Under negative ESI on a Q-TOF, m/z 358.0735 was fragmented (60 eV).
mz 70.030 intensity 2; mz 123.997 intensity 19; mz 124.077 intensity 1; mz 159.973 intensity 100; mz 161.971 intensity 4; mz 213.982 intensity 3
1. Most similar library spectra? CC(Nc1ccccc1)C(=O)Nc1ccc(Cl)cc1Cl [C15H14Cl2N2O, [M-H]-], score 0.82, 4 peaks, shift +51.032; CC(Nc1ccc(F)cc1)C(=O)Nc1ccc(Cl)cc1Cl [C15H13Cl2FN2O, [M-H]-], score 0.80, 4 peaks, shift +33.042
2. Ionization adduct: [M-H]-
3. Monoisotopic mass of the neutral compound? 359.0803
4. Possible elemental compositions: C15H19Cl2N3O3 (+1.2 ppm), C13H16Cl2FN7 (-5.7 ppm), C11H20ClF5NO2P (-9.1 ppm); 112 CHNOPSFCl formulas within 10 ppm
5. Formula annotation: C15H19Cl2N3O3
6. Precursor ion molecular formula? C15H18Cl2N3O3-
7. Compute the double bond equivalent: 7
8. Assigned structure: CC(C(=O)Nc1cc(Cl)ccc1Cl)N1CCCC(O)(C(N)=O)C1
